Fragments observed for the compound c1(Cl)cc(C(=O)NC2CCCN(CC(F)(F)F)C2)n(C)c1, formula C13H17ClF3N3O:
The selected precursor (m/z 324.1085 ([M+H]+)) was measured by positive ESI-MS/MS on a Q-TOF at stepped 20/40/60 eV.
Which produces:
#Ion m/z, height [%], Ion
142.006, 100, C6H5ClNO+
324.109, 42, C13H18ClF3N3O+
166.085, 39, C7H11F3N+
114.011, 13, C5H5ClN+
209.090, 13, 
87.000, 8, 
78.035, 7, 
110.022, 6, C3H3F3N+
Ion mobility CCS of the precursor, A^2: 169.2
